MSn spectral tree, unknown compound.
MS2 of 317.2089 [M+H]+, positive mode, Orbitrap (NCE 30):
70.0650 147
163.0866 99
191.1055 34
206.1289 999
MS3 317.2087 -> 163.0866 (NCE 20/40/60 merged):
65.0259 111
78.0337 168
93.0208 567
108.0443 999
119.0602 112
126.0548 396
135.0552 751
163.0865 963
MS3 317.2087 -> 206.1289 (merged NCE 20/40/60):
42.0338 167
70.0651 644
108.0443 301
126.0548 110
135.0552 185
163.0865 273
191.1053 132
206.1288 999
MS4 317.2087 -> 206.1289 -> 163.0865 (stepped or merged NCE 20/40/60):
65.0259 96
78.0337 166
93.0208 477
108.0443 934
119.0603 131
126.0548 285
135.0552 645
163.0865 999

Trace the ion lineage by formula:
C16H25N6O+ -(C7H14N4)-> C9H11N2O+
C16H25N6O+ -(C5H9N3)-> C11H16N3O+ -(C2H5N)-> C9H11N2O+
- Which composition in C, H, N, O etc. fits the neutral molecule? C16H24N6O
- Give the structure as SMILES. CCn1c(C)nnc1CN1CCN(c2cncc(OC)c2)CC1
